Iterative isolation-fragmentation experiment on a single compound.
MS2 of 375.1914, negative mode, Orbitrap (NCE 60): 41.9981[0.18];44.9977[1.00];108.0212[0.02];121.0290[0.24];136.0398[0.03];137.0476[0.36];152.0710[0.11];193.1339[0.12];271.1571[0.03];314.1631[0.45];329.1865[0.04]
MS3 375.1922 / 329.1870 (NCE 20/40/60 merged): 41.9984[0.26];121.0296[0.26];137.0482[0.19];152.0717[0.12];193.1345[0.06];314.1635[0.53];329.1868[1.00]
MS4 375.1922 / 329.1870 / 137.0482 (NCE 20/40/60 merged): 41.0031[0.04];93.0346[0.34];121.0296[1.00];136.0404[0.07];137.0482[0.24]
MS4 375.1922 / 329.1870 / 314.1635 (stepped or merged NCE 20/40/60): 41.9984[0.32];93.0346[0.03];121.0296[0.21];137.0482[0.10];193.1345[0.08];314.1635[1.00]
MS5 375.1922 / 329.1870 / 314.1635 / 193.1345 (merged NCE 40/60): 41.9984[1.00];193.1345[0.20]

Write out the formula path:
C20H27N2O5-, minus CH2O2 gives C19H25N2O3-, minus C12H18NO gives C7H7NO2-
C20H27N2O5-, minus CH2O2 gives C19H25N2O3-, minus CH3 gives C18H22N2O3-, minus C7H5O2 gives C11H17N2O-
Selected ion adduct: [M+HCOO]-. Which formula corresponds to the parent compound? C19H26N2O3. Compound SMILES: COc1ccc(CNC(=O)NC23CC4CC(CC(C4)C2)C3)cc1O.
